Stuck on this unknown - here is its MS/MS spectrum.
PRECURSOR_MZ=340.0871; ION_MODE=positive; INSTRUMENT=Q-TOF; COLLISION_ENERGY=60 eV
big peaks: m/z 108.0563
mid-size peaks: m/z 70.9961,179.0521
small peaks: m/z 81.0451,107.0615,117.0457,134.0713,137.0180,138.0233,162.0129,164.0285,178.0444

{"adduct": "[M+H]+", "fragments": "178.0444 C8H8N3S+; 164.0285 C7H6N3S+; 162.0129 C7H4N3S+", "formula": "C16H13N5O2S", "rdbe": "13", "groups": "benzene ring, pyrazole, thiazole", "smiles": "Cn1cc(-c2nc(COc3ccc(-c4nnco4)cc3)cs2)cn1"}
